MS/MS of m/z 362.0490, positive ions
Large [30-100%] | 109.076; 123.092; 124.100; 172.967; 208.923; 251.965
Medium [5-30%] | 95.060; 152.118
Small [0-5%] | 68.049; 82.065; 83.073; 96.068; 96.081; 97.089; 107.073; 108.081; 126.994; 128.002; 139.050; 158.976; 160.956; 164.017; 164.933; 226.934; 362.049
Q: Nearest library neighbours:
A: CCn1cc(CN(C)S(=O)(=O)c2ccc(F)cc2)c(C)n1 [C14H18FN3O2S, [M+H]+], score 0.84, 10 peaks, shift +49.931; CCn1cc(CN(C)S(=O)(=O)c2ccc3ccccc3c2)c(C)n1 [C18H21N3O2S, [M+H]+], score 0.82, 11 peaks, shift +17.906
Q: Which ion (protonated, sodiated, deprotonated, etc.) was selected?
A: [M+H]+
Q: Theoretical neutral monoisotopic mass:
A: 361.0419
Q: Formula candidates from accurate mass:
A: C14H17Cl2N3O2S (-0.4 ppm), C11H10F6N3O2P (+0.7 ppm), C17H12FNO5S (-0.8 ppm), C10H15ClF3N5S2 (+2.1 ppm), C10H15ClF6NO2P (-4.4 ppm); 71 CHNOPSFCl formulas within 5 ppm
Q: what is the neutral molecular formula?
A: C14H17Cl2N3O2S
Q: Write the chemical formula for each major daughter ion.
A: 251.965 C8H8Cl2NO2S+; 208.923 C6H3Cl2O2S+; 152.118 C8H14N3+; 124.100 C7H12N2+; 123.092 C7H11N2+; 109.076 C6H9N2+; 95.060 C5H7N2+
Q: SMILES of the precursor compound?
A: CCn1ncc(CN(C)S(=O)(=O)c2cc(Cl)ccc2Cl)c1C
Q: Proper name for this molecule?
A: 2,5-dichloro-N-[(1-ethyl-5-methyl-1H-pyrazol-4-yl)methyl]-N-methylbenzenesulfonamide
Q: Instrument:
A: Orbitrap ID-X
Q: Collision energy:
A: NCE 45
